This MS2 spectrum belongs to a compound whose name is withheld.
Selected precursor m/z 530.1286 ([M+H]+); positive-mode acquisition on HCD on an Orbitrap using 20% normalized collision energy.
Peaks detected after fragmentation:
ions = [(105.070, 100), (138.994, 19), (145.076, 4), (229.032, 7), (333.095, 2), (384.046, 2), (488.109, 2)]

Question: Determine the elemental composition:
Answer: C29H24ClN3O3S
Question: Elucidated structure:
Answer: Cc1ccc(CN(Cc2ccc(-c3ccccc3S(=O)(=O)NC#N)cc2)C(=O)c2ccccc2Cl)cc1
